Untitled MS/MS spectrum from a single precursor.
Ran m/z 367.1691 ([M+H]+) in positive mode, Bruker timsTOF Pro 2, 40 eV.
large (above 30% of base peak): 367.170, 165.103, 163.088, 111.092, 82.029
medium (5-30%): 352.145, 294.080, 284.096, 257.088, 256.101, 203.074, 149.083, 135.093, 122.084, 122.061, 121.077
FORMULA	C16H20F2N6O2
SMILES	CC(C)(C)c1ncc(C(=O)N2CCn3c(nn(CC(F)F)c3=O)C2)cn1
